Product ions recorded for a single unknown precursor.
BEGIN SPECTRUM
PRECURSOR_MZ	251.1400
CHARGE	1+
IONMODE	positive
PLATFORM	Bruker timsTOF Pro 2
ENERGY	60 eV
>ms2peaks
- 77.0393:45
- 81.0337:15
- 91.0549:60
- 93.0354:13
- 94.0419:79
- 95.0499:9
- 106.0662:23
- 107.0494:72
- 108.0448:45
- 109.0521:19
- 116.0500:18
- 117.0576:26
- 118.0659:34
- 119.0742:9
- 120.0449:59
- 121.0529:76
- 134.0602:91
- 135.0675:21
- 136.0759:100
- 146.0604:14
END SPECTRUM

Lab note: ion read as [M+H]+, so M = 251.1400 - 1.0073 = 250.1327 Da.
Note: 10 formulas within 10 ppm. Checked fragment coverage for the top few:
C13H18N2O3 +3.9 ppm, 98%
C11H15FN6 -6.0 ppm, 79%
C8H19ClN6O +7.3 ppm, 22%
C7H19N6O2P +8.0 ppm, 59%
With C13H18N2O3, the peak at m/z 95.0499 becomes C6H7O+; with C11H15FN6 it stays unassigned.
Note: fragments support C13H18N2O3 best. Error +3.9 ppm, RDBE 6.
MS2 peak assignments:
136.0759 C8H10NO+, loss of C5H9NO2
134.0602 C8H8NO+, loss of C5H11NO2
121.0529 C7H7NO+, loss of C6H12NO2
120.0449 C7H6NO+, loss of C6H13NO2
118.0659 C8H8N+, loss of C5H11NO3
108.0448 C6H6NO+, loss of C7H13NO2
107.0494 C7H7O+, loss of C6H12N2O2
94.0419 C6H6O+, loss of C7H13N2O2
77.0393 C6H5+, loss of C7H14N2O3; phenyl
Rough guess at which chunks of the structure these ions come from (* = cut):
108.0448 *N(*)c1ccc(O)cc1
94.0419 *c1ccc(O)cc1
77.0393 *c1ccc(*)cc1
Hence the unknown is CCOC(=O)N1CCN(c2ccc(O)cc2)CC1, corresponding to C13H18N2O3.
